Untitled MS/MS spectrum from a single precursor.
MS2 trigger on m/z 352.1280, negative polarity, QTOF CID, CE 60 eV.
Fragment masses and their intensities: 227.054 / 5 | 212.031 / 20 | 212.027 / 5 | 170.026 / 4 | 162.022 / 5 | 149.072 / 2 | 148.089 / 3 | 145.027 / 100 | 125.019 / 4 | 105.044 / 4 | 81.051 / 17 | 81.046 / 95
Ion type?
[M-H]-
Which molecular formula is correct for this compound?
C17H18F3N3O2
Identified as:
1-methyl-N-{4-[3-(trifluoromethyl)phenyl]oxan-4-yl}-1H-pyrazole-4-carboxamide
Top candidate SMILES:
Cn1cc(C(=O)NC2(c3cccc(C(F)(F)F)c3)CCOCC2)cn1
